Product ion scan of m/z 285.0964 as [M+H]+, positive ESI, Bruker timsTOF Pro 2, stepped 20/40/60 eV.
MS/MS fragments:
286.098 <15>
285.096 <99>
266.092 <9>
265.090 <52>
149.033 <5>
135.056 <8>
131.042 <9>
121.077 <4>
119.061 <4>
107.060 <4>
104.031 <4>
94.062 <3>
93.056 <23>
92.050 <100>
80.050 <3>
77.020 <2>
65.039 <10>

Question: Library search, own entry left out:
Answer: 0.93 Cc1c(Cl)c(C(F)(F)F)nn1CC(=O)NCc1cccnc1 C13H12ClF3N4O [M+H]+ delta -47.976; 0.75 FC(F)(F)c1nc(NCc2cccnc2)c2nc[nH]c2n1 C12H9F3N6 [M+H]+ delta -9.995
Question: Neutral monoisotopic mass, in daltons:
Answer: 284.0885
Question: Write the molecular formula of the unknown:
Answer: C12H11F3N4O
Question: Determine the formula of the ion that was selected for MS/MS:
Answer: C12H12F3N4O+
Question: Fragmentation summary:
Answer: 265.090 C12H11F2N4O+, 149.033 C5H4F3N2+, 135.056 C7H7N2O+, 121.077 C7H9N2+, 92.050 C6H6N+
Question: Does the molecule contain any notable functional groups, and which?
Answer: amide; pyridine; pyrazole; trifluoromethyl
Question: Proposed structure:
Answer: O=C(Cn1ccc(C(F)(F)F)n1)NCc1cccnc1
